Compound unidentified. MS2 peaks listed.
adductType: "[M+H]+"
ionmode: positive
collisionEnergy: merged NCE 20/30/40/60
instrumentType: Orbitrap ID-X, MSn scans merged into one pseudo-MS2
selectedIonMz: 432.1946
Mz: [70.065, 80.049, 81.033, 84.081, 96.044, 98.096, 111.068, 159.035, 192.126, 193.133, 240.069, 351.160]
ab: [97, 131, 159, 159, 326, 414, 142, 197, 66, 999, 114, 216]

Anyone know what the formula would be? C22H29N3O4S. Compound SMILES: O=C(C[S+]([O-])Cc1ccco1)NCC=CCOc1cc(CN2CCCCC2)ccn1. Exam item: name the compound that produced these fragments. lafutidine.
